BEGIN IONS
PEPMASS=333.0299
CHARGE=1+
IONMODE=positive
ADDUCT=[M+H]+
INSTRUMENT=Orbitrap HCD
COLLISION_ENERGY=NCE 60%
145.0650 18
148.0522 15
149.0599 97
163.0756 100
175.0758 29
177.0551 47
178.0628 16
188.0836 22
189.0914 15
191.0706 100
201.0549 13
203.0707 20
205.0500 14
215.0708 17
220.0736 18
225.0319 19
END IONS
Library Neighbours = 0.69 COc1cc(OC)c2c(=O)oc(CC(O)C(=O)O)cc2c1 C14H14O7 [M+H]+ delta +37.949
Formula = C14H14Cl2O5
Precursor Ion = C14H15Cl2O5+
Class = Isocoumarins and derivatives
Smiles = c1c(OC)cc2cc(CC(O)C(Cl)Cl)oc(=O)c2c1OC
Name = 3-(3,3-dichloro-2-hydroxypropyl)-6,8-dimethoxyisochromen-1-one
Reported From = Hamigera fusca
